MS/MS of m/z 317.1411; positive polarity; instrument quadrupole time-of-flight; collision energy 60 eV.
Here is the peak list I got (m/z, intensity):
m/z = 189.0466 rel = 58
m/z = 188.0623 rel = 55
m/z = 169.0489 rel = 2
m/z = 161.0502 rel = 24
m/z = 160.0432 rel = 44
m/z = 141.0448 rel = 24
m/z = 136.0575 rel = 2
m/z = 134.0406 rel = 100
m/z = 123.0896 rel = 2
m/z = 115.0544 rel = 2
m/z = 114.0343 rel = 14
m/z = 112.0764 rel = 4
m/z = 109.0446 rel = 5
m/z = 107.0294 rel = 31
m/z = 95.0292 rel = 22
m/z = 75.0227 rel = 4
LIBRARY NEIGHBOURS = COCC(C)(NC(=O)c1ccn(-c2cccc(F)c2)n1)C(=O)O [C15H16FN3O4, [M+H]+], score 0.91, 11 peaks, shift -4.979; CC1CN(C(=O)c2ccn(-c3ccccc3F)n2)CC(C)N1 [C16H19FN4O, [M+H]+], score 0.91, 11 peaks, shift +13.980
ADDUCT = [M+H]+
NEUTRAL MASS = 316.1336
FORMULA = C16H17FN4O2
FRAGMENTS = 189.0466 C10H6FN2O+, 188.0623 C10H7FN3+, 161.0502 C9H6FN2+, 160.0432 C9H5FN2+, 141.0448 C9H5N2+
DIAGNOSTIC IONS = 109.0446 = fluorobenzyl
GROUPS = amide, lactam, benzene ring, piperazine, pyrazole, aryl fluoride
SMILES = CC1(C)C(=O)NCCN1C(=O)c1ccn(-c2ccc(F)cc2)n1
